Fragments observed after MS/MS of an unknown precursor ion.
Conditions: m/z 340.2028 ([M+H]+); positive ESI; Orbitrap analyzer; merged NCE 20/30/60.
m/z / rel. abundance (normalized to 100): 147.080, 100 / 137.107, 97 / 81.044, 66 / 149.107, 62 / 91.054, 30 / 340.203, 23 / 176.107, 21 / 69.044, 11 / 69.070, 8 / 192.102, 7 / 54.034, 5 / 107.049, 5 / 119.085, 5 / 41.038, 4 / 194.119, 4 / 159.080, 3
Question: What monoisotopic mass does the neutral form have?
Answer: 339.1947
Question: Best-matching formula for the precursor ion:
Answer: C20H26N3O2+
Question: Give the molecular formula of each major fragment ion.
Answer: 147.080 C10H11O+; 137.107 C8H13N2+; 81.044 C4H5N2+
Question: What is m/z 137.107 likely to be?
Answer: C8H13N2+
Question: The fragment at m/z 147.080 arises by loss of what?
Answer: C10H15N3O
Question: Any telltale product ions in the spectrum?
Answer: 91.054 = benzyl/tropylium
Question: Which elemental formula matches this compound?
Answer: C20H25N3O2
Question: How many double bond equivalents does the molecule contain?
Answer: 10
Question: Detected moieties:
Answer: amide, methoxy, benzene ring, pyrazole
Question: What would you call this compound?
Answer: N-{[1-(cyclobutylmethyl)-1H-pyrazol-4-yl]methyl}-7-methoxy-2,3-dihydro-1H-indene-1-carboxamide
Question: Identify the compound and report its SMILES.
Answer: COc1cccc2c1C(C(=O)NCc1cnn(CC3CCC3)c1)CC2
